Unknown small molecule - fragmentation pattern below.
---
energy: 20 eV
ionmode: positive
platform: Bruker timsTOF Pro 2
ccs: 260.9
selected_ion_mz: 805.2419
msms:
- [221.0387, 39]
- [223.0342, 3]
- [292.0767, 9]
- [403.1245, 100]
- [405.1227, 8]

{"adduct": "[2M+H]+", "precursor_ion": "C38H39F2N8O6S2+", "formula": "C19H19FN4O3S", "rdbe": "12", "groups": "amide, benzene ring, thiophene, pyrimidine, aryl fluoride", "name": "2-(2-{5,6-dimethyl-4-oxo-3H,4H-thieno[2,3-d]pyrimidin-3-yl}-N-methylacetamido)-N-(4-fluorophenyl)acetamide", "smiles": "Cc1sc2ncn(CC(=O)N(C)CC(=O)Nc3ccc(F)cc3)c(=O)c2c1C"}
